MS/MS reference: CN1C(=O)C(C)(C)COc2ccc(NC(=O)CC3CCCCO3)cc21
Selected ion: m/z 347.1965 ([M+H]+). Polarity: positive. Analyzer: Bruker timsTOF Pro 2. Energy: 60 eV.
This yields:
strong [above 30% of base peak]: m/z 136.064 135.056
medium [5-30%]: m/z 85.066 151.088 106.066 108.069 165.067 123.069 95.037 123.092 149.072
Collision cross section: 190.4
